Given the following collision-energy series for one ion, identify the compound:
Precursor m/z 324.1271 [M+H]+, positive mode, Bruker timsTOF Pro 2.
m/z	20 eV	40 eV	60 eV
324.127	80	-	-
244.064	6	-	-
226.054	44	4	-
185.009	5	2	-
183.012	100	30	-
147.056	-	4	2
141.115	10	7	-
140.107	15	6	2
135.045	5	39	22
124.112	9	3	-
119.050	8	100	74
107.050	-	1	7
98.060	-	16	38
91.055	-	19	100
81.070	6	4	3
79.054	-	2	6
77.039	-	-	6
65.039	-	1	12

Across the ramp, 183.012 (C8H7O3S+) is the base peak at the low end and 91.055 (C7H7+) at the high end.
- For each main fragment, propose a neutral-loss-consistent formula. 226.054 C10H12NO3S+; 183.012 C8H7O3S+; 140.107 C8H14NO+; 119.050 C8H7O+; 98.060 C5H8NO+; 91.055 C7H7+; 65.039 C5H5+
- Neutral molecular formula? C16H21NO4S
- SMILES: O=S(=O)(c1ccc2c(c1)CCO2)N1CCOC2CCCCC21
- Name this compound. 4-(2,3-dihydro-1-benzofuran-5-sulfonyl)-octahydro-2H-1,4-benzoxazine
